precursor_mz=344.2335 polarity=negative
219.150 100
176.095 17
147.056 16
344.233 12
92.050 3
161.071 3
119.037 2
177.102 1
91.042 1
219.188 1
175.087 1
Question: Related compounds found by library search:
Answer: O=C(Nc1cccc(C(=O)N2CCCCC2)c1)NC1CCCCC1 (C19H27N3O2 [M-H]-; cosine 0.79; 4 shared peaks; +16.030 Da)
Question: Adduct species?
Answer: [M-H]-
Question: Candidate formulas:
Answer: C15H32ClN7 (0.0 ppm), C15H31F4N3O (+1.3 ppm), C10H29F2N9O2 (-1.3 ppm), C20H31N3O2 (-2.5 ppm), C18H30F3N3 (+4.6 ppm); 7 CHNOPSFCl formulas within 5 ppm
Question: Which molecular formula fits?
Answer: C20H31N3O2
Question: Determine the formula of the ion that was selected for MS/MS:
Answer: C20H30N3O2-
Question: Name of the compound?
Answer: 4-{[(cyclohexylamino)carbonyl]amino}-N,N-dipropylbenzamide
Question: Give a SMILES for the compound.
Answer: CCCN(CCC)C(=O)c1ccc(NC(=O)NC2CCCCC2)cc1
Question: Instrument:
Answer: Orbitrap ID-X
Question: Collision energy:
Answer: stepped or merged NCE 20/30/60
